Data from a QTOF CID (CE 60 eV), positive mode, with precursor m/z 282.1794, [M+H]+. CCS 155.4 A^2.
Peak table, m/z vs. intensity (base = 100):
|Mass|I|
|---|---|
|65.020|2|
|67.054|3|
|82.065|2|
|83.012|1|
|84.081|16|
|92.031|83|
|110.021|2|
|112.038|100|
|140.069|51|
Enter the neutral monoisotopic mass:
281.1715
Fragment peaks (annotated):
140.069 C5H9F3N+; 112.038 C3H5F3N+; 92.031 C3H4F2N+; 84.081 C5H10N+
Assign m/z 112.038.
C3H5F3N+
Molecular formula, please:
C12H22F3N3O
Unsaturation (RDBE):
2
Identify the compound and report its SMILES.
CCNC(=O)N1CCC(CN(CC)CC(F)(F)F)C1
